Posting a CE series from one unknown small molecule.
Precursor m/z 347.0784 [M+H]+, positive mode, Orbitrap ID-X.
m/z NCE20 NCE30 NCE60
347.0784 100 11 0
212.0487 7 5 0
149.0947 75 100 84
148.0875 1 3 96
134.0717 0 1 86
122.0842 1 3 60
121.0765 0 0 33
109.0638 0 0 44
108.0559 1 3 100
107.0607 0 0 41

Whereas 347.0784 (C13H14F3N4O2S+) is the most intense fragment under gentle conditions, 108.0559 (C5H6N3+) prevails under harsh ones.
- Major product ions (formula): 149.0947 C8H11N3+; 148.0875 C8H10N3+; 134.0717 C7H8N3+; 122.0842 C7H10N2+; 121.0765 C7H9N2+; 108.0559 C5H6N3+; 107.0607 C6H7N2+
- Top-ranked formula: C13H13F3N4O2S
- Annotation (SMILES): C(F)(F)(F)c1cc(S(=O)(=O)Nc2cnc(CC3CC3)nc2)c[nH]1
